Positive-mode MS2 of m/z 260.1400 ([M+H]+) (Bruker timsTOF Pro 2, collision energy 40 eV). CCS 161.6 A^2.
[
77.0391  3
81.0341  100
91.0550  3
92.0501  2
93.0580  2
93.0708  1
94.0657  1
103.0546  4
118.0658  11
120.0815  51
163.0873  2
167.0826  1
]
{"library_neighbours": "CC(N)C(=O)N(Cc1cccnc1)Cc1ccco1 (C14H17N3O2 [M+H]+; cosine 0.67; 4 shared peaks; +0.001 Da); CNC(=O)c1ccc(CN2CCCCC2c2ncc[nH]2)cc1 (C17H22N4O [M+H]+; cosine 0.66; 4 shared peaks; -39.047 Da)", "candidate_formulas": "C9H20F3N3S (-1.1 ppm), C6H19ClFN7O (+1.4 ppm), C14H17N3O2 (+2.5 ppm); 12 CHNOPSFCl formulas within 10 ppm", "formula": "C14H17N3O2", "smiles": "O=C(NCCNc1ccccc1)NCc1ccco1", "name": "3-[(furan-2-yl)methyl]-1-[2-(phenylamino)ethyl]urea"}
